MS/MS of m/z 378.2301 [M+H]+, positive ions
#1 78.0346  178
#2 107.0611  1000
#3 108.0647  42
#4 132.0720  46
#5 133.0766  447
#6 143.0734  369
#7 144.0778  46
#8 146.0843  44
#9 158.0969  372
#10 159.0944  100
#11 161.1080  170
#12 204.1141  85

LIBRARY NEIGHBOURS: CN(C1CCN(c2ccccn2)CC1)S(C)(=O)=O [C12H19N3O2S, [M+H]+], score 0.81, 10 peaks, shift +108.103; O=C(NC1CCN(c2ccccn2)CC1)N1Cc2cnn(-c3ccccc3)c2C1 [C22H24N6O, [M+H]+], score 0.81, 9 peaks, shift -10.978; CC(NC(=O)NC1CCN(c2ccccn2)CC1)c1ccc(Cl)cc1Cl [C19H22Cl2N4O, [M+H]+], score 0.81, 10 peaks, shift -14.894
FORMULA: C22H27N5O
GROUPS: urea, benzene ring, pyridine, indole, piperidine
SMILES: c1cc(C)c2c(CCNC(=O)NC3CCN(c4ccccn4)CC3)c[nH]c2c1
INSTRUMENT: Bruker timsTOF Pro 2
COLLISION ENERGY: 60 eV
